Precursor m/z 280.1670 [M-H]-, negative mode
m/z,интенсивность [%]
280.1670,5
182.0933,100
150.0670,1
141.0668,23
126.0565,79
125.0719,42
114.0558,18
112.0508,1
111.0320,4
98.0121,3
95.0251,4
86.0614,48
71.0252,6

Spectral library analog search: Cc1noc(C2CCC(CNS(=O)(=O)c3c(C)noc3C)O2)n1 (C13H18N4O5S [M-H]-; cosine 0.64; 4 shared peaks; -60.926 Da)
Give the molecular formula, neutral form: C14H23N3O3
How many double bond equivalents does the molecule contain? 5
Functional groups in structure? amide; alcohol
Best-matching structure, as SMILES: CCC(C(=O)NCc1nc(C)no1)C1(O)CCCCC1
MS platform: Bruker timsTOF Pro 2
Which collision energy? stepped 20/40/60 eV
Collision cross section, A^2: 170.1
